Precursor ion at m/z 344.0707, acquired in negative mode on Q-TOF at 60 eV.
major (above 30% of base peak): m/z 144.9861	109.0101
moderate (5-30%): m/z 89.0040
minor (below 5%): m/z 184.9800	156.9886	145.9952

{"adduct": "[M-H]-", "neutral_mass": "345.0779", "precursor_ion": "C15H16ClFNO5-", "fragments": "144.9861 C6H3ClFO-; 109.0101 C6H2FO-", "formula": "C15H17ClFNO5", "rdbe": "7", "groups": "carboxylic acid, amide, benzene ring, aryl fluoride, aryl chloride", "smiles": "O=C(O)CN(C(=O)COc1ccc(F)c(Cl)c1)C1CCOCC1"}
